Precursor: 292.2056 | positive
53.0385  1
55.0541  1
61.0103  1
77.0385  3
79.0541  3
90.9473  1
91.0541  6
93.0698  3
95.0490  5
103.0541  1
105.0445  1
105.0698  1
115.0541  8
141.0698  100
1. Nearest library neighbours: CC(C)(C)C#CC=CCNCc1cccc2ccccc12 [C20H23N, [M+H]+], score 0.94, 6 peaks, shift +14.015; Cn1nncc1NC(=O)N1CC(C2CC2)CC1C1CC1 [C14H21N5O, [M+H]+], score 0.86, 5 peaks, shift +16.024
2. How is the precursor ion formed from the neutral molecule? [M+H]+
3. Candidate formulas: C11H23F2N7 (+0.1 ppm), C13H29N3O2S (+0.9 ppm), C21H25N (-1.3 ppm)
4. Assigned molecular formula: C21H25N
5. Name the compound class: Naphthalenes
6. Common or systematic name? terbinafine
7. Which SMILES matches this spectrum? CN(CC=CC#CC(C)(C)C)Cc1cccc2ccccc12
8. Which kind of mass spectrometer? Orbitrap ID-X
9. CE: 60% (normalized)
